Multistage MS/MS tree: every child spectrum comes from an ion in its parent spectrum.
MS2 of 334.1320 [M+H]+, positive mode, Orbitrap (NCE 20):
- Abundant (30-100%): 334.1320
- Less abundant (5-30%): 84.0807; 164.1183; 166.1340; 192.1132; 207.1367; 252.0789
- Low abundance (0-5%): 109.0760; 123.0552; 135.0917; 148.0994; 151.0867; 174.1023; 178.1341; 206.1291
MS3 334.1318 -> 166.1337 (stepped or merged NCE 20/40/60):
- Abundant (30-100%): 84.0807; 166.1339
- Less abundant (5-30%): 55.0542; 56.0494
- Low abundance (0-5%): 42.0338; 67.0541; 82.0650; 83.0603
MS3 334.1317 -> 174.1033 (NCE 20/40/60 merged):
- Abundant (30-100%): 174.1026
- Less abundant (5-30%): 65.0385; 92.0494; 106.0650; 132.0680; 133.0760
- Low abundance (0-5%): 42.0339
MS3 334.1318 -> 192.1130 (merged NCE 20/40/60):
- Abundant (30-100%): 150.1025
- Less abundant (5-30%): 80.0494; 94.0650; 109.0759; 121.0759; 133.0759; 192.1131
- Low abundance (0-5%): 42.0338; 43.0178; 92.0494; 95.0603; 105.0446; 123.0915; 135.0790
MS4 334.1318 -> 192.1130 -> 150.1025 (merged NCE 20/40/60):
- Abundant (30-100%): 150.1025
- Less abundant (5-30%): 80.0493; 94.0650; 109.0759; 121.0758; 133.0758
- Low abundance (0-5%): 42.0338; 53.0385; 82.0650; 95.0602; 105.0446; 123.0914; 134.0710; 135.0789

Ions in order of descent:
C17H21ClN3O2+ -(C8H5ClO2)-> C9H16N3+
C17H21ClN3O2+ -(C7H9ClO2)-> C10H12N3+
C17H21ClN3O2+ -(C7H7ClO)-> C10H14N3O+ -(C2H2O)-> C8H12N3+
Neutral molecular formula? C17H20ClN3O2. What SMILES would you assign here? c1cccc(Cl)c1OCC(=O)N1CCC(c2cnn(C)c2)CC1.
